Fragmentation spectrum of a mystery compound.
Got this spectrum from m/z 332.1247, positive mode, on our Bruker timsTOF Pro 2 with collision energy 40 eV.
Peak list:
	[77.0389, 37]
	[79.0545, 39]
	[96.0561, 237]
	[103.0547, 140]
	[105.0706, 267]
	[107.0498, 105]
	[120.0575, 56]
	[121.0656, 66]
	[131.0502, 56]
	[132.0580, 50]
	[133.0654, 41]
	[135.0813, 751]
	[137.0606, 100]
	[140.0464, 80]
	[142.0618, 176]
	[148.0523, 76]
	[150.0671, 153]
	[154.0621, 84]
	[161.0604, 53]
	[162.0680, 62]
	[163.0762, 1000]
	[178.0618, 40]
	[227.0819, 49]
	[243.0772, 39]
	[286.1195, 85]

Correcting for [M+H]+, the parent compound comes out at 332.1247 - 1.0073 = 331.1174 Da.
Even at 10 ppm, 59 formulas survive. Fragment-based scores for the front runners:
C16H17N3O5 +1.8 ppm, 100%
C14H19F2N3O2S +2.5 ppm, 99%
C11H18ClN7O3 +4.4 ppm, 100%
C10H18N7O4P +4.9 ppm, 100%
C14H14FN7O2 -5.7 ppm, 100%
Tied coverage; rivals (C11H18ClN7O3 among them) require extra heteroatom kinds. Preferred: C16H17N3O5, +1.8 ppm, RDBE 10.
Here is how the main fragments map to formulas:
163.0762 C10H11O2+, loss of C6H7N3O3
150.0671 C7H8N3O+, loss of C9H10O4
142.0618 C5H8N3O2+, loss of C11H10O3
135.0813 C9H11O+, loss of C7H7N3O4
105.0706 C8H9+, loss of C8H9N3O5
103.0547 C8H7+, loss of C8H11N3O5
96.0561 C4H6N3+, loss of C12H12O5
Which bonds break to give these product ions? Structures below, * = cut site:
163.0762 *C1COc2ccc(OC)cc2C1
142.0618 *Nc1cnn(CC(=O)O)c1
135.0813 *c1ccc2c(c1)CC(*)CO2
96.0561 *Cn1cc(N*)cn1
Thus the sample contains 2-[4-(6-methoxy-3,4-dihydro-2H-1-benzopyran-3-amido)-1H-pyrazol-1-yl]acetic acid (C16H17N3O5), drawn as COc1ccc2c(c1)CC(C(=O)Nc1cnn(CC(=O)O)c1)CO2.
Some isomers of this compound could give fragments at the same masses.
